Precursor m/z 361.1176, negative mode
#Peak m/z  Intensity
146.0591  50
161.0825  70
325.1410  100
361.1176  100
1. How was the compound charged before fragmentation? [M+Cl]-
2. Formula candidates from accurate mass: C15H22N2O6 (+1.3 ppm), C16H26N2OS2 (-1.4 ppm), C16H18N6O2 (-2.8 ppm), C18H21F3O2 (-3.6 ppm); 25 CHNOPSFCl formulas within 5 ppm
3. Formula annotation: C16H18N6O2
4. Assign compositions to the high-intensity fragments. 325.1410 C16H17N6O2-; 161.0825 C8H9N4-; 146.0591 C7H6N4-
5. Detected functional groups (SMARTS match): methoxy; urea; pyridine; pyrazole
6. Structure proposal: COc1ncccc1CNC(=O)Nc1cnc2c(c1)c(C)nn2C
7. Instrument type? Orbitrap ID-X
8. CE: NCE 15/20/60 merged
